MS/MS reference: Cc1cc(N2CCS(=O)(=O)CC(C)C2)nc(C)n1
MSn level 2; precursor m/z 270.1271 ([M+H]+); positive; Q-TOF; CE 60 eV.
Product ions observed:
83.0613/0.57 107.0612/0.39[C6H7N2+]
108.0689/0.94[C6H8N2+] 109.0765/0.64[C6H9N2+]
123.0922/0.31 136.0877/1.00[C7H10N3+]
148.0873/0.30[C8H10N3+] 150.1036/0.61[C8H12N3+]
Ion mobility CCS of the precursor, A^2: 160.0
